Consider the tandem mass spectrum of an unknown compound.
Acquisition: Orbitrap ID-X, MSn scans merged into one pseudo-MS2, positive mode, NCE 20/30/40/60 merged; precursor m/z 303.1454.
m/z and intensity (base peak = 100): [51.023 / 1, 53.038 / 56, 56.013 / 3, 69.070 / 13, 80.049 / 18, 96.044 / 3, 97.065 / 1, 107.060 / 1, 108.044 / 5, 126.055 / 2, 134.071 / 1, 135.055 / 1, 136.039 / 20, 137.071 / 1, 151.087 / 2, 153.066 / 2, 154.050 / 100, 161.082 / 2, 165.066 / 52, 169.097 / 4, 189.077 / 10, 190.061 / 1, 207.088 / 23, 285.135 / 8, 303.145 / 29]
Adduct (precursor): [M+H]+
Provide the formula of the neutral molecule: C15H18N4O3
Molecular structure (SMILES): C1(c2nc(CNC(=O)c3coc(C4CC4)n3)no2)CCCC1
